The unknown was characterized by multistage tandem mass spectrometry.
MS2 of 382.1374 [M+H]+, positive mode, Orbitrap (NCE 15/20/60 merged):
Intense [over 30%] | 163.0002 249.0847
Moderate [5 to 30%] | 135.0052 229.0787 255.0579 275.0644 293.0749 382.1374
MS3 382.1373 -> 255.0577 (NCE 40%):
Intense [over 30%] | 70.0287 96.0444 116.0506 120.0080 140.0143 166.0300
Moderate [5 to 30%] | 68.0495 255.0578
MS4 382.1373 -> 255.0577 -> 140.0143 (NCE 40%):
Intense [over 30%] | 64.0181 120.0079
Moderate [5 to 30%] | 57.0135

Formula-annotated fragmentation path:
C18H19F3N3O3+ -(C7H10FN)-> C11H9F2N2O3+ -(C5H6FNO)-> C6H3FNO2+
Question: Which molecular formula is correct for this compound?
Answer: C18H18F3N3O3
Question: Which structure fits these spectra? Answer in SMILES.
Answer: c1cc(C(=O)N2CCN(C(=O)Nc3ccc(C)cc3)CC2)c(C(F)(F)F)o1
